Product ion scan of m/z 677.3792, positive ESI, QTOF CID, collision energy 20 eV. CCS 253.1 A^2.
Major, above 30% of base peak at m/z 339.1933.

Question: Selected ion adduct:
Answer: [2M+H]+
Question: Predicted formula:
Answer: C18H22N6O
Question: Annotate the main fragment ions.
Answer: 339.1933 C18H23N6O+
